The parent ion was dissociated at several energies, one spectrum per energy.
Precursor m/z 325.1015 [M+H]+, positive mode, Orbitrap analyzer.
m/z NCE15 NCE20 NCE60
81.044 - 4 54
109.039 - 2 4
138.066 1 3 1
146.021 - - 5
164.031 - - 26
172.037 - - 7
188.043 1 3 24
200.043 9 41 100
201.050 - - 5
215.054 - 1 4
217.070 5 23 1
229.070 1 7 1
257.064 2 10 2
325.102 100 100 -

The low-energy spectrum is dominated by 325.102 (C13H12F3N6O+), the high-energy spectrum by 200.043 (C8H5F3N3+).
Which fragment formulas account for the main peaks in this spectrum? 217.070 C8H8F3N4+, 200.043 C8H5F3N3+, 188.043 C7H5F3N3+, 81.044 C4H5N2+. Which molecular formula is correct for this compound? C13H11F3N6O. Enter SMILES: O=C(Cn1ccnc1)NCc1nnc2cc(C(F)(F)F)ccn12.
